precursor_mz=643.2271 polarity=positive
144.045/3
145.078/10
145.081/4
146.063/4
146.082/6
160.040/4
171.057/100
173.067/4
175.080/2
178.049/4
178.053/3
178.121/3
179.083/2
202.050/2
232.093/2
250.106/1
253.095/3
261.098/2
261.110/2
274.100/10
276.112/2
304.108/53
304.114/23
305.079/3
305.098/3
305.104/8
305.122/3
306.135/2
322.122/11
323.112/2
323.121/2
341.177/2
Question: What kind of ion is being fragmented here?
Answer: [2M+H]+
Question: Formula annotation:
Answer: C18H15N3O3
Question: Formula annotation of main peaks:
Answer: 304.108 C18H14N3O2+; 274.100 C17H12N3O+; 171.057 C10H7N2O+
Question: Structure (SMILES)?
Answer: Cc1ccc(C(=O)O)cc1NC(=O)c1cnn(-c2ccccc2)c1
Question: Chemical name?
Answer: 4-methyl-3-(1-phenyl-1H-pyrazole-4-amido)benzoic acid
Question: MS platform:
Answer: Bruker timsTOF Pro 2
Question: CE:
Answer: 60 eV
Question: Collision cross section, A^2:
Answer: 255.8
